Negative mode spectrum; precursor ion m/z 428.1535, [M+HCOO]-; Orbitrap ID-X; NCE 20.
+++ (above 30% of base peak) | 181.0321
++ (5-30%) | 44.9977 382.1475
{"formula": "C22H25NO3S", "precursor_ion": "C23H26NO5S-", "neutral_losses": "CH2O2 (formic acid from the adduct) to 382.1475", "groups": "amide, sulfone, benzene ring", "smiles": "Cc1cccc(C2(NC(=O)C3CCS(=O)(=O)c4ccccc43)CCCC2)c1"}
